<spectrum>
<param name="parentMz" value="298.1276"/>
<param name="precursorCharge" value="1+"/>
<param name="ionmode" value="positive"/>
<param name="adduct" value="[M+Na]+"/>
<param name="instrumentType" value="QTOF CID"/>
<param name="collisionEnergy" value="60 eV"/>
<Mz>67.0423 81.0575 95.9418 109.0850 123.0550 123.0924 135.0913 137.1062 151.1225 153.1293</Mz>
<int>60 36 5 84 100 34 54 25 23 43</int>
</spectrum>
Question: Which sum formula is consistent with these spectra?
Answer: C13H17N5O2
Question: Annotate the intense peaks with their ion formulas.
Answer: 123.0550 C6H7N2O+
Question: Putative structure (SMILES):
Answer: Cc1cn(C)nc1C(=O)N(C)Cc1noc(C2CC2)n1
